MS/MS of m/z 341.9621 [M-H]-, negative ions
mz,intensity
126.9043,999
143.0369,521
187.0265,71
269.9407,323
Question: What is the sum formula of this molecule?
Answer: C12H10INO3
Question: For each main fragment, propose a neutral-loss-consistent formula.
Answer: 269.9407 C9H5INO-; 187.0265 C10H5NO3-; 143.0369 C9H5NO-; 126.9043 I-
Question: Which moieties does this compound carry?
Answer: ester, benzene ring, pyridine
Question: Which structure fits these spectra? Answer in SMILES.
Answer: CCOC(=O)c1c[nH]c2c(I)cccc2c1=O
Question: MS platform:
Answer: Orbitrap ID-X
Question: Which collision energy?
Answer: NCE 60
